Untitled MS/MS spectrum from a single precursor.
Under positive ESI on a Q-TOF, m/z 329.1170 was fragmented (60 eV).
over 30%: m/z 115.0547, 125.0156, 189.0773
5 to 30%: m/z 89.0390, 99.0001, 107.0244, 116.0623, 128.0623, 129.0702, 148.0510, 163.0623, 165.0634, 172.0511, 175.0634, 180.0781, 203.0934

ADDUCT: [M+H]+
FORMULA: C17H17ClN4O
SMILES: Cc1noc2ncnc(N3CCCC3Cc3ccccc3Cl)c12
